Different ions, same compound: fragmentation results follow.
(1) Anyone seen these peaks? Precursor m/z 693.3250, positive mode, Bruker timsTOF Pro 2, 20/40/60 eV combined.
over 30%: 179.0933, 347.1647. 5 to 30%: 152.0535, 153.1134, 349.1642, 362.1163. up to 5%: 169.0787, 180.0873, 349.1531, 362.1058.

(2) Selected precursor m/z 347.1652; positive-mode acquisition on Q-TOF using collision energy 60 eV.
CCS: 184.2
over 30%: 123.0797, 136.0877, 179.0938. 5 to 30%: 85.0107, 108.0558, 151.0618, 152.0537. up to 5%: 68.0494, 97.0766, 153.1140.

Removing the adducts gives 346.1589 from 693.3250 as [2M+H]+, 346.1579 from 347.1652 as [M+H]+.
1. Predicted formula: C16H22N6OS
2. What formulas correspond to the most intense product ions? from the [M+H]+ precursor, 179.0938 C8H11N4O+; 152.0537 C8H10NS+; 151.0618 C6H7N4O+; 136.0877 C7H10N3+; 108.0558 C5H6N3+
3. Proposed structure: n12c(nnc1CCNC(=O)NC(C)c1csc(C3CC3)n1)CCC2
4. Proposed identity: 1-[1-(2-cyclopropyl-1,3-thiazol-4-yl)ethyl]-3-(2-{5H,6H,7H-pyrrolo[2,1-c][1,2,4]triazol-3-yl}ethyl)urea
